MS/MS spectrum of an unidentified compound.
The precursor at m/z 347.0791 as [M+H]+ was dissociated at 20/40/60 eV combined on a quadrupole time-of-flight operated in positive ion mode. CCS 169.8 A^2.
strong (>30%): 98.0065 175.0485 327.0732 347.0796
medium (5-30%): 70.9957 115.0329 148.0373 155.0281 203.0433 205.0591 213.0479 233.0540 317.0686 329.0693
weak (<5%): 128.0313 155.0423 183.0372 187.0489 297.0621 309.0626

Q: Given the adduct [M+H]+, what is the neutral mass? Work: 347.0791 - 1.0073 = 346.0718 Da.
Got 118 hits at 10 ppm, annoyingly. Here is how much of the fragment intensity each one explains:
C14H17F2N2O2PS +0.5 ppm, 98%
C10H14F4N4O3S -1.3 ppm, 87%
C13H13F3N4O2S +2.0 ppm, 100%
Given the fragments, C13H13F3N4O2S is the most plausible formula (+2.0 ppm; RDBE 8).
Going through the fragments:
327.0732 C13H13F2N4O2S+, loss of hydrogen fluoride (FH)
317.0686 C12H12F3N4OS+, loss of formaldehyde (CH2O)
205.0591 C8H8F3N2O+, loss of C5H6N2OS
203.0433 C8H6F3N2O+, loss of C5H8N2OS
175.0485 C7H6F3N2+, loss of C6H8N2O2S
Substructure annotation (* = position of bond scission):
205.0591 *Cn1nc(C(F)(F)F)c2c1CCOC2
203.0433 *Cn1nc(C(F)(F)F)c2c1CCOC2
This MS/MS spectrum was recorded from O=C(Cn1nc(C(F)(F)F)c2c1CCOC2)NCc1cscn1, which has the formula C13H13F3N4O2S.
